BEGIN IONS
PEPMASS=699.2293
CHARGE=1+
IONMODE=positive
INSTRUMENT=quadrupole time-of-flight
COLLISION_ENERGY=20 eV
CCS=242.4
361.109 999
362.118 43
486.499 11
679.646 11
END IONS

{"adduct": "[2M+Na]+", "formula": "C17H20ClFN2O2"}
